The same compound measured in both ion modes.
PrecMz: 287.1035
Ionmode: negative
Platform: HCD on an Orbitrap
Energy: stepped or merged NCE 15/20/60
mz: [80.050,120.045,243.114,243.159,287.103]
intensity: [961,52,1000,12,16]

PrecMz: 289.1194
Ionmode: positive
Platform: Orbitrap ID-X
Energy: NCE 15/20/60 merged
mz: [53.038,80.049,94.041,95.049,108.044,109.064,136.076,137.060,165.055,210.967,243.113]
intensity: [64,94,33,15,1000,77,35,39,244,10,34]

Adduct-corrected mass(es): 288.1108 from 287.1035 as [M-H]-, 288.1121 from 289.1194 as [M+H]+.
Which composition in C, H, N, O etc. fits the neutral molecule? C15H16N2O4
What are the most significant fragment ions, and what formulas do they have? from the [M+H]+ precursor, 165.055 C9H9O3+; 137.060 C8H9O2+; 109.064 C7H9O+; 108.044 C6H6NO+; 80.049 C5H6N+
Annotation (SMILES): COc1ccc(C(NC(=O)c2c[nH]cc2C)C(=O)O)cc1
